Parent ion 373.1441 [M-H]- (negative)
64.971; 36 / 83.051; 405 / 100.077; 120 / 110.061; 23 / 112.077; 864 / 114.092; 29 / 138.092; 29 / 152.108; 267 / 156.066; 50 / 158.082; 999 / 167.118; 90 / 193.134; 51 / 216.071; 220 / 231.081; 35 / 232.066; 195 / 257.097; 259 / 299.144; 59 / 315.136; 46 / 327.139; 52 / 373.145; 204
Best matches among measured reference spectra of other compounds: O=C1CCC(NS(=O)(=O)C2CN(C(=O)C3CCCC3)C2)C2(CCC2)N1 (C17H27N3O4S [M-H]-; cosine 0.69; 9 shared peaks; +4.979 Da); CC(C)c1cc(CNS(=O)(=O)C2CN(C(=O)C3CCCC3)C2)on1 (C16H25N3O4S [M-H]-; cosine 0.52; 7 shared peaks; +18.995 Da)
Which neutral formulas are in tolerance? C16H26N2O6S (+0.6 ppm), C15H29F2O4PS (+5.8 ppm), C11H24F2N6O4S (-9.1 ppm); 101 CHNOPSFCl formulas within 10 ppm
Neutral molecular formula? C16H26N2O6S
What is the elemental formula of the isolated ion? C16H25N2O6S-
Fragment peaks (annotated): 158.082 C7H12NO3-; 112.077 C6H10NO-; 83.051 C5H7O-
Canonical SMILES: O=C(O)C(O)C1CCCN(S(=O)(=O)C2CN(C(=O)C3CCCC3)C2)C1
Which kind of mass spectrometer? Bruker timsTOF Pro 2
CE: 40 eV
CCS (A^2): 186.7
